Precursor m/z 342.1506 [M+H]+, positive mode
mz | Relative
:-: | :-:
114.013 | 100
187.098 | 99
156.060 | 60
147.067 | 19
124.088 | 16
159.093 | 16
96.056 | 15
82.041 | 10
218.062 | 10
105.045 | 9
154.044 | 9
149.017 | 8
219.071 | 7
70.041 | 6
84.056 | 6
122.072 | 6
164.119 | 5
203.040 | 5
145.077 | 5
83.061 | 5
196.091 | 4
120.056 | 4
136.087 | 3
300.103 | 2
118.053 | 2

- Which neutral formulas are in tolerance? C16H19N7S (+3.1 ppm), C14H21FN5O2P (+4.8 ppm), C10H24N5O6P (-9.1 ppm); 50 CHNOPSFCl formulas within 10 ppm
- Which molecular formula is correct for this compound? C16H19N7S
- Identify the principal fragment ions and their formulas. 218.062 C10H10N4S+, 187.098 C10H11N4+, 156.060 C6H10N3S+, 147.067 C7H7N4+, 124.088 C6H10N3+, 114.013 C3H4N3S+, 96.056 C4H6N3+, 82.041 C3H4N3+
- Output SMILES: C=CCn1c(SCc2ncnn2CCC)nnc1-c1cccnc1
- Instrument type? Bruker timsTOF Pro 2
- Which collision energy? 40 eV
- Collision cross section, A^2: 182.6
